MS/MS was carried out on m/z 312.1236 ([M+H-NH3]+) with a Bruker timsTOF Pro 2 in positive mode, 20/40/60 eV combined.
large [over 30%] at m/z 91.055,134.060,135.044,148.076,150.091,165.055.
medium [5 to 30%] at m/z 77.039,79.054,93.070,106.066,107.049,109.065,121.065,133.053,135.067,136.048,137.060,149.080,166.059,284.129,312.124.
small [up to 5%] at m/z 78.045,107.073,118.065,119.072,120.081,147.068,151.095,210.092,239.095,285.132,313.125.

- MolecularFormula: C18H20N2O4
- The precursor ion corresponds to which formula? C18H18NO4+
- Do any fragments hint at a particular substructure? 77.039 = phenyl
- SMILES: COc1ccc(C)cc1NC(=O)COc1cc(C)ccc1C(N)=O
